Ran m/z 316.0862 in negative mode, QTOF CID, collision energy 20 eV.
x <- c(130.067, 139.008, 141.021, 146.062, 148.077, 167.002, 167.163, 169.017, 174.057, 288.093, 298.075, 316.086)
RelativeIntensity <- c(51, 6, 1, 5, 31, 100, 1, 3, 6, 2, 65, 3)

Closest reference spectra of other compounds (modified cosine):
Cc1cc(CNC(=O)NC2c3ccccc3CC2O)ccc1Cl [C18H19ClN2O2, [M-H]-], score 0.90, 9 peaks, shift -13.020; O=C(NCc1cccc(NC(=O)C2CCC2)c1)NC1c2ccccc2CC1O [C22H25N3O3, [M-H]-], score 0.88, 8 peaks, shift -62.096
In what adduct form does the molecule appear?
[M-H]-
Determine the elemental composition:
C16H16ClN3O2
Annotated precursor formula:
C16H15ClN3O2-
Can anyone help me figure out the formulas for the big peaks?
298.075 C16H13ClN3O-; 167.002 C7H4ClN2O-; 130.067 C9H8N-
Give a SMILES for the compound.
C1(NC(=O)NCc2ccc(Cl)cn2)c2ccccc2CC1O
